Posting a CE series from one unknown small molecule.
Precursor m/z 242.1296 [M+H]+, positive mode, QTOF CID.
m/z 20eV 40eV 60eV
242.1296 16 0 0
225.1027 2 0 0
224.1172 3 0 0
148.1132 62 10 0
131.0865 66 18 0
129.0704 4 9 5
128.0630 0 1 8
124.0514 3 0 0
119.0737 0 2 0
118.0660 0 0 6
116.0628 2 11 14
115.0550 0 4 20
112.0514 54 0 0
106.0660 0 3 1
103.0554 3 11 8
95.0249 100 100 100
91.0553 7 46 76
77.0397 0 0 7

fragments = 148.1132 C10H14N+, 131.0865 C10H11+, 116.0628 C9H8+, 115.0550 C9H7+, 112.0514 C4H6N3O+, 103.0554 C8H7+, 95.0249 C4H3N2O+, 91.0553 C7H7+
formula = C14H15N3O
smiles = n1[nH]ccc1C(=O)NCC1(c2ccccc2)CC1
name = N-[(1-phenylcyclopropyl)methyl]-1H-pyrazole-3-carboxamide
